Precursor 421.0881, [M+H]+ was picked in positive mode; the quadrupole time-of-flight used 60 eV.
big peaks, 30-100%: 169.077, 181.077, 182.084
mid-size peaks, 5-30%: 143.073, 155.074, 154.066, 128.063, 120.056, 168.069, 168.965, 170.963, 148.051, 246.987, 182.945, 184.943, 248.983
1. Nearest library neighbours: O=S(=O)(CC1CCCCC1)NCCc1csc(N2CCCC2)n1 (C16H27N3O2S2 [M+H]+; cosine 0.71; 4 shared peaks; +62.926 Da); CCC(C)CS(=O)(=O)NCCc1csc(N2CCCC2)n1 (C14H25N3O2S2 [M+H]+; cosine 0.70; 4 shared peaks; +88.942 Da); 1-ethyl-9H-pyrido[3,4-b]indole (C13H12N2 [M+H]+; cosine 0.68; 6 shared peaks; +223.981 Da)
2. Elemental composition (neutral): C18H21BrN4O3
3. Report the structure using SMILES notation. COC(=O)CCCNC(=O)N1CCc2[nH]cnc2C1c1ccc(Br)cc1
